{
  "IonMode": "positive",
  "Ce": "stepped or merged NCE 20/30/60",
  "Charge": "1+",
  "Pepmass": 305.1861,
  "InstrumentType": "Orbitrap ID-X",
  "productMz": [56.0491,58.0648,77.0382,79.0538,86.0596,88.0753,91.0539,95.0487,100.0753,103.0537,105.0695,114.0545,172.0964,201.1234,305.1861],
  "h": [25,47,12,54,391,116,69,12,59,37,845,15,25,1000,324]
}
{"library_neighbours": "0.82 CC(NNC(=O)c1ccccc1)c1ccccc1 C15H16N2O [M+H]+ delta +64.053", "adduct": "[M+H]+", "candidate_formulas": "C17H24N2O3 (+0.4 ppm), C10H24N8OS (-1.8 ppm), C11H25N6O2P (+3.8 ppm), C12H24F4N2O2 (+4.7 ppm); 7 CHNOPSFCl formulas within 5 ppm", "formula": "C17H24N2O3", "fragments": "201.1234 C9H17N2O3+; 105.0695 C8H9+; 86.0596 C4H8NO+", "groups": "amide, tertiary amine, benzene ring, morpholine", "smiles": "CC(c1ccccc1)N1CCOC(C(=O)N2CCOCC2)C1"}
